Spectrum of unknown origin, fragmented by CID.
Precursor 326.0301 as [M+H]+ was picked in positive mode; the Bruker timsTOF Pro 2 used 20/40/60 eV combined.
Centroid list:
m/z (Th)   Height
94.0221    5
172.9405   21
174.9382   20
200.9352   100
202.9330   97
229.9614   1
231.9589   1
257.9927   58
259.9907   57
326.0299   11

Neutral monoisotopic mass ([M+H]+): 326.0301 - 1.0073 = 325.0228 Da
Elemental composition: C13H13BrFN3O, +0.7 ppm, RDBE 8.
Here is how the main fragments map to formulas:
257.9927 C10H10BrFNO+, loss of C3H4N2
200.9352 C7H3BrFO+, loss of C6H11N3
172.9405 C6H3BrF+, loss of C7H11N3O
94.0221 C6H3F+, loss of C7H11BrN3O
Matched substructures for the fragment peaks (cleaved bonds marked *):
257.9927 *CCCNC(=O)c1ccc(F)cc1Br
200.9352 *C(=O)c1ccc(F)cc1Br
172.9405 *c1ccc(F)cc1Br
94.0221 *c1ccc(F)cc1*
Formula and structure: C13H13BrFN3O; O=C(NCCCn1ccnc1)c1ccc(F)cc1Br
